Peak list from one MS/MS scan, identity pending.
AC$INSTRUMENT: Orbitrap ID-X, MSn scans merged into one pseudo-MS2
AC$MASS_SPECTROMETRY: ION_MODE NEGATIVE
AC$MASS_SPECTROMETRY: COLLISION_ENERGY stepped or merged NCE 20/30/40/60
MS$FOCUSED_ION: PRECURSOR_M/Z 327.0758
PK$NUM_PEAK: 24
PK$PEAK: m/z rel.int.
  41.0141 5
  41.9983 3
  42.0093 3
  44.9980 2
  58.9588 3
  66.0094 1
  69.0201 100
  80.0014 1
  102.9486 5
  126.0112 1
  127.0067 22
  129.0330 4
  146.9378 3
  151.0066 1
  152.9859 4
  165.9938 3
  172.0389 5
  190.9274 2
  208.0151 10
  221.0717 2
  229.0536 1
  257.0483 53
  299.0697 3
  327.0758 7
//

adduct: [M-H]-
formula: C15H13ClN6O
smiles: O=C(Nc1ccc(Cl)cn1)C(Cc1ccccc1)n1cnnn1
